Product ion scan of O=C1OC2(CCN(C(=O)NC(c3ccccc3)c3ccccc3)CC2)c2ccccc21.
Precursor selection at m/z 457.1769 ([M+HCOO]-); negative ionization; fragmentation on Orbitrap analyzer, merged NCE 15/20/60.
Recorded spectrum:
44.9977 [77] CHO2-
102.0342 [8] C7H4N-
158.0966 [6] C11H12N-
202.0864 [100] C12H12NO2-
411.1708 [68] C26H23N2O3-
